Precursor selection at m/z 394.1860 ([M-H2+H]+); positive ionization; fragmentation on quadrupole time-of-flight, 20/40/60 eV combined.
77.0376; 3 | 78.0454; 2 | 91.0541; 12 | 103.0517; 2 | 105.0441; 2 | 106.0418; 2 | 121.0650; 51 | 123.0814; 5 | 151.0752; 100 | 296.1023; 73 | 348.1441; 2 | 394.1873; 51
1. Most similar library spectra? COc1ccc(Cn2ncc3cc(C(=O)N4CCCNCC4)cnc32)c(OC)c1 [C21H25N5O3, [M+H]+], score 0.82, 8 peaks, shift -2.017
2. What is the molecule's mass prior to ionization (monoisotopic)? 395.1957
3. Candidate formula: C21H25N5O3
4. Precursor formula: C21H24N5O3+
5. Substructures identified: amide, methoxy, secondary amine, benzene ring, pyridine, pyrrolidine, pyrazole
6. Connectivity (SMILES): COc1ccc(Cn2ncc3cc(C(=O)N(C)C4CCNC4)cnc32)c(OC)c1
